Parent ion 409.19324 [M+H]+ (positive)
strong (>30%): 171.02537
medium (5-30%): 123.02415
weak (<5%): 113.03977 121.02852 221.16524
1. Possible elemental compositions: C21H26F2N2O4 (-0.2 ppm), C12H28F3N6O4P (-0.5 ppm), C25H29O3P (+1.3 ppm), C24H25FN2O3 (+2.6 ppm), C24H25F5 (-4.1 ppm); 56 CHNOPSFCl formulas within 5 ppm
2. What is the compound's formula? C21H26F2N2O4
3. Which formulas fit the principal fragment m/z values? 171.02537 C8H5F2O2+, 123.02415 C7H4FO+
4. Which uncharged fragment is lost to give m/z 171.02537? C13H22N2O2
5. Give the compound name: 1-[2-(difluoromethoxy)benzoyl]-2-[3-(oxan-4-yl)azetidine-1-carbonyl]pyrrolidine
6. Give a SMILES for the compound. O=C(C1CCCN1C(=O)c1ccccc1OC(F)F)N1CC(C2CCOCC2)C1
7. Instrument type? Orbitrap ID-X
8. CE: 60% (normalized)
